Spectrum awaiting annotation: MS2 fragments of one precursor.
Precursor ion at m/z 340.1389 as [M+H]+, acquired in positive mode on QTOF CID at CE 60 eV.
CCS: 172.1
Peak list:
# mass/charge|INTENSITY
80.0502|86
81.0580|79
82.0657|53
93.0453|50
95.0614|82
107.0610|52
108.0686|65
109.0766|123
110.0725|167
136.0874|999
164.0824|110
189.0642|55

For [M+H]+ the neutral molecule weighs 340.1389 - 1.0073 = 339.1316.
10 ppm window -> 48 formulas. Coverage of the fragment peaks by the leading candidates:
C15H16F3N5O +2.7 ppm, 100%
C17H17N5O3 -4.5 ppm, 100%
C13H21N7S2 +4.8 ppm, 100%
C17H17N5O3 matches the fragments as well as C15H16F3N5O; still, the formula is C15H16F3N5O (+2.7 ppm, RDBE 9).
Breaking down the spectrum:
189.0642 C8H8F3N2+, loss of C7H9N3O
164.0824 C8H10N3O+, loss of C7H7F3N2
136.0874 C7H10N3+, loss of C8H7F3N2O
109.0766 C6H9N2+, loss of C9H8F3N3O
The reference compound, Cc1ccc(N(C)C(=O)Cn2nc(C(F)(F)F)c3c2CCC3)nn1, has the formula C15H16F3N5O.
